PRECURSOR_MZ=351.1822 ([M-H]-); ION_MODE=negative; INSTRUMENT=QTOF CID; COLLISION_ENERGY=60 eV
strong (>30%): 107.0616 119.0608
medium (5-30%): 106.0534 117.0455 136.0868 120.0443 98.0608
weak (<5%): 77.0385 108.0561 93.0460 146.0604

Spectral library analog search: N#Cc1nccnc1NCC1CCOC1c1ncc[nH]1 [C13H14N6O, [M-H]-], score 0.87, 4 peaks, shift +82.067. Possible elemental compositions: C20H24N4O2 (-1.3 ppm), C16H32O6S (-7.1 ppm), C15H30ClFN4S (+8.8 ppm); 38 CHNOPSFCl formulas within 10 ppm. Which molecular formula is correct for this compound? C20H24N4O2. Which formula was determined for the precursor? C20H23N4O2-. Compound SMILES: O=C(c1ccccc1)N1CCCC(C(=O)N2CCCC2c2ncc[nH]2)C1.
